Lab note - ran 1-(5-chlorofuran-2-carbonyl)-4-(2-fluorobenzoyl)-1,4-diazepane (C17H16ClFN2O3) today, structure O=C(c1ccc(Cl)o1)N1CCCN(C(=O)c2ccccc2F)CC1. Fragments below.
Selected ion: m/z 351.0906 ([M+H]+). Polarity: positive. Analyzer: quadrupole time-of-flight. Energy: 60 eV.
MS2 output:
mz,RA
72.984,2
74.015,5
75.023,12
95.029,68
123.024,100
128.974,7
CCS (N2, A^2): 170.8
